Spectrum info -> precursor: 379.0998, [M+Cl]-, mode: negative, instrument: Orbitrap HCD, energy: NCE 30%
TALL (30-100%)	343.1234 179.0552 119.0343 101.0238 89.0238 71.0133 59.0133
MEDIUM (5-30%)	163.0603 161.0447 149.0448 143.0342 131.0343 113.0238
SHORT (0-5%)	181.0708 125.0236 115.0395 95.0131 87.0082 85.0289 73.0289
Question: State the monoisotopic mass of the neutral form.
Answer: 344.1319
Question: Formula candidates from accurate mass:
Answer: C14H24ClF3N2S (+0.9 ppm), C12H23F2N2O5P (-2.5 ppm), C12H24O11 (-4.3 ppm); 33 CHNOPSFCl formulas within 5 ppm
Question: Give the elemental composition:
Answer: C12H24O11
Question: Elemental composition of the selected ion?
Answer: C12H24ClO11-
Question: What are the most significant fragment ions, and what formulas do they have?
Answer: 343.1234 C12H23O11-; 179.0552 C6H11O6-; 119.0343 C4H7O4-; 89.0238 C3H5O3-; 59.0133 C2H3O2-
Question: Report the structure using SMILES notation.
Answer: OCC(O)C(O)C(OC1OC(CO)C(O)C(O)C1O)C(O)CO
Question: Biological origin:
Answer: Helianthus annuus
